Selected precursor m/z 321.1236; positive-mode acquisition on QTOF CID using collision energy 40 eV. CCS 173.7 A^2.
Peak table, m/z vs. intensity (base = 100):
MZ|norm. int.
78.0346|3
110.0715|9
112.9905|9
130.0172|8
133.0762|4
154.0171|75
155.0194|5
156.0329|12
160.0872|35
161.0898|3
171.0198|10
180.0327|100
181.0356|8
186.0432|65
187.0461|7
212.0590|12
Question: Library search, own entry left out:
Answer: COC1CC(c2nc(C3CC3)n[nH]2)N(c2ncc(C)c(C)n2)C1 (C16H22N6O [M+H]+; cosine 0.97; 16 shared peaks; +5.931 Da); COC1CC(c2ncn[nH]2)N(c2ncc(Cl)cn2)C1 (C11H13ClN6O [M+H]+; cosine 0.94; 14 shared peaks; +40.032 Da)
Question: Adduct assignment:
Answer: [M+H]+
Question: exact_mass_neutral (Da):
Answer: 320.1152
Question: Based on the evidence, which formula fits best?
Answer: C14H17ClN6O
Question: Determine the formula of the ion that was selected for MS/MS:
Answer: C14H18ClN6O+
Question: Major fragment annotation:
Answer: 186.0432 C7H9ClN3O+; 180.0327 C8H7ClN3+; 160.0872 C9H10N3+; 156.0329 C6H7ClN3+; 154.0171 C6H5ClN3+
Question: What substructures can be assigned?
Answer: methoxy, pyrrolidine, pyrimidine, aryl chloride
Question: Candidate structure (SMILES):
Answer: COC1CC(c2nc(C3CC3)n[nH]2)N(c2ncc(Cl)cn2)C1
